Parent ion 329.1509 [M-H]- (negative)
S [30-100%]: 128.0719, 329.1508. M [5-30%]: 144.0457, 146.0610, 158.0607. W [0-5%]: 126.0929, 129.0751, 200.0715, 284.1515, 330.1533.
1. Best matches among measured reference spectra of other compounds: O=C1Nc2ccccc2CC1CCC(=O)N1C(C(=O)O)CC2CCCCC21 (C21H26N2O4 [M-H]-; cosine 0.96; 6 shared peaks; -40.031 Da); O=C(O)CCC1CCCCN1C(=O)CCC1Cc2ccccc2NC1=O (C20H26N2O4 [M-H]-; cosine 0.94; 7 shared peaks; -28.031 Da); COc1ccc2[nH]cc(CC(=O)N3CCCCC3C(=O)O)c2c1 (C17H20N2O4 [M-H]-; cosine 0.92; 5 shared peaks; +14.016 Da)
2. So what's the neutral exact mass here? 330.1580
3. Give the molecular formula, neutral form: C18H22N2O4
4. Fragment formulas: 158.0607 C10H8NO-; 146.0610 C9H8NO-; 128.0719 C6H10NO2-
5. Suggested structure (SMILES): O=C1Nc2ccccc2CC1CCC(=O)N1CCCCC1C(=O)O
6. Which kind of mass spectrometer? Bruker timsTOF Pro 2
7. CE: stepped 20/40/60 eV
8. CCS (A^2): 178.6
